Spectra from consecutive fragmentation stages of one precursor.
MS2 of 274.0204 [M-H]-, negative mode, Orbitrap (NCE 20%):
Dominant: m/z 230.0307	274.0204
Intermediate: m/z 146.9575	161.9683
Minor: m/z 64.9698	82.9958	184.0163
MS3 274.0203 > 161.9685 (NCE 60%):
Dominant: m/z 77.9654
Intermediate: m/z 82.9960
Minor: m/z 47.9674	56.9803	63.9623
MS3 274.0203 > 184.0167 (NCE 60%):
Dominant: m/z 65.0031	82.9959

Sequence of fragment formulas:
C10H12NO4S2- -(C6H8O2)-> C4H4NO2S2-
Q: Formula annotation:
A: C10H13NO4S2
Q: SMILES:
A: O=C(O)C1CCN(S(=O)(=O)c2cccs2)CC1
